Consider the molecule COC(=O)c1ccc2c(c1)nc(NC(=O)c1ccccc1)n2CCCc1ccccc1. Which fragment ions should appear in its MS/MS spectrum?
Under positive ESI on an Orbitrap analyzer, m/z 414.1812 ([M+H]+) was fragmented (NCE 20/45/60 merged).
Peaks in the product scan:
strong (>30%): 105.0333
medium (5-30%): 95.0489 414.1813 98.0962 77.0384 91.0540
weak (<5%): 81.0697
